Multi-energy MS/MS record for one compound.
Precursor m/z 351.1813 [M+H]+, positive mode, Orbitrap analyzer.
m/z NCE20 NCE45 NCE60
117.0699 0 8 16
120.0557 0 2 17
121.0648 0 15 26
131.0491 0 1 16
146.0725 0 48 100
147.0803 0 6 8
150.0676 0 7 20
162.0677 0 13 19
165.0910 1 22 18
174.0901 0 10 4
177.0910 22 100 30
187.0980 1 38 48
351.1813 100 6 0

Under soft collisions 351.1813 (C20H23N4O2+) leads; under hard collisions 146.0725 (C10H10O+) leads.
fragments	187.0980 C10H11N4+; 177.0910 C11H13O2+; 174.0901 C9H10N4+; 165.0910 C10H13O2+; 162.0677 C10H10O2+; 150.0676 C9H10O2+; 146.0725 C10H10O+; 131.0491 C9H7O+
formula	C20H22N4O2
smiles	COc1cc2c(cc1OC)CN(c1nccn3nc(C4CC4)cc13)CC2
